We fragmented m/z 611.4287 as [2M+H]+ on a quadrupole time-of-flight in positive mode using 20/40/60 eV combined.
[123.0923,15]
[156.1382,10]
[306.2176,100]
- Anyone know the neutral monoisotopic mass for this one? 305.2103
- Determine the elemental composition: C17H27N3O2
- Major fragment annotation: 306.2176 C17H28N3O2+, 156.1382 C9H18NO+, 123.0923 C7H11N2+
- Substructures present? amide, pyrrolidine, pyrazole
- Structure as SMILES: Cc1n[nH]c(C)c1C(C)C(=O)N1CCC(C2CCOCC2)C1
- Which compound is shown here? 2-(3,5-dimethyl-1H-pyrazol-4-yl)-1-[3-(oxan-4-yl)pyrrolidin-1-yl]propan-1-one
